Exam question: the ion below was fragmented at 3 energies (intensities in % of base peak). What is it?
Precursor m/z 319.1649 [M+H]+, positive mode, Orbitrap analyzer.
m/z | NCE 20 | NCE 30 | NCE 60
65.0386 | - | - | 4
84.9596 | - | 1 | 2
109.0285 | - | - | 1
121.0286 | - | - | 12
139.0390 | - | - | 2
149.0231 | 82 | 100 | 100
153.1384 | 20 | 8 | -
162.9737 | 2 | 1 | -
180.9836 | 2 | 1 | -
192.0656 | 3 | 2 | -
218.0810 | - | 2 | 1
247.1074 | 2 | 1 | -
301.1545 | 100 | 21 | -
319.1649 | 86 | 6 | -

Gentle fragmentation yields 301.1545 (C17H21N2O3+) as the main ion, while stronger fragmentation makes 149.0231 (C8H5O3+) the main ion.
1. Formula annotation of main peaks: 301.1545 C17H21N2O3+; 153.1384 C9H17N2+; 149.0231 C8H5O3+; 121.0286 C7H5O2+
2. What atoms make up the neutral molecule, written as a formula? C17H22N2O4
3. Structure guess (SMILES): O=C(c1ccc2c(c1)OCO2)N1CCN(CC(O)C2CC2)CC1
